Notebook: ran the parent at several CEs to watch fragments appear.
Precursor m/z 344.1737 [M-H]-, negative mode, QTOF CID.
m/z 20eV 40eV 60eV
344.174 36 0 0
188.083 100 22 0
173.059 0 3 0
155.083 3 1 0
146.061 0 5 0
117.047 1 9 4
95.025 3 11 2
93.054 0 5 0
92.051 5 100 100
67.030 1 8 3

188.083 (C10H10N3O-) is most intense at low collision energy but is overtaken by 92.051 (C6H6N-) at high collision energy.
Formula: C17H23N5O3
Smiles: CC1NC(C(=O)NCC(=O)NC(C)(C)C)=NN(c2ccccc2)C1=O
